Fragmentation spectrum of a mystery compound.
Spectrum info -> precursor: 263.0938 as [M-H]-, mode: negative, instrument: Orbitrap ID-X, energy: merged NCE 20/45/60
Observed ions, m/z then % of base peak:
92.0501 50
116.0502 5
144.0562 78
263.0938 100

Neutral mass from [M-H]-: 263.0938 + 1.0073 = 264.1011 Da.
Exam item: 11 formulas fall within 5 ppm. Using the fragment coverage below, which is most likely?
C15H12N4O -0.1 ppm, 100%
C7H14ClFN8 -1.2 ppm, 100%
C7H16N6O3S +2.3 ppm, 96%
C12H13FN4O2 -4.5 ppm, 100%
Fragment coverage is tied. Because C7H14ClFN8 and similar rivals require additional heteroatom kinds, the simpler C15H12N4O is chosen (-0.1 ppm; RDBE 12).
With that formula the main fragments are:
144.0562 C8H6N3-, loss of C7H5NO
92.0501 C6H6N-, loss of C9H5N3O
Formula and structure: C15H12N4O; O=C(Nc1ccccc1)c1cn[nH]c1-c1ccccn1
